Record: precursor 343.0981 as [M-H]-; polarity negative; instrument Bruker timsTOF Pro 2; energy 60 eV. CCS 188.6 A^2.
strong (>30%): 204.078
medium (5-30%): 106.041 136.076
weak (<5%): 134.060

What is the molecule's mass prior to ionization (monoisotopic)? 344.1055. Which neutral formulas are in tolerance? C15H16N6O2S (-0.5 ppm), C9H19Cl2FN8O (+3.2 ppm), C12H22FO8P (+5.1 ppm), C12H14F6N4O (-5.2 ppm), C10H14ClFN10O (+8.5 ppm); 90 CHNOPSFCl formulas within 10 ppm. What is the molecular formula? C15H16N6O2S. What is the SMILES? Cc1[nH]ncc1-c1nnc(NC(=O)N2CCCc3occc3C2)s1.
